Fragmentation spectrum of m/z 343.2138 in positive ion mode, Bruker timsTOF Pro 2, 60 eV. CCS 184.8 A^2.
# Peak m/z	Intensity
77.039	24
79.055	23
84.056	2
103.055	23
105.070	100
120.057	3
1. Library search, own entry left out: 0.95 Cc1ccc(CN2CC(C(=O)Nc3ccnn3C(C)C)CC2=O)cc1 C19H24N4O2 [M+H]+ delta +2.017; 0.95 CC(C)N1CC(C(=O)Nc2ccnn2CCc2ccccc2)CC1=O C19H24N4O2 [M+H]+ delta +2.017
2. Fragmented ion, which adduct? [M+H]+
3. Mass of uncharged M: 342.2056
4. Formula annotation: C19H26N4O2
5. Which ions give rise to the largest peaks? 105.070 C8H9+; 103.055 C8H7+; 79.055 C6H7+; 77.039 C6H5+
6. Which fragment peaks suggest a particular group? 77.039 = phenyl
7. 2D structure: N(CCC(=O)Nc1ccnn1CCc1ccccc1)C(=O)C(C)(C)C
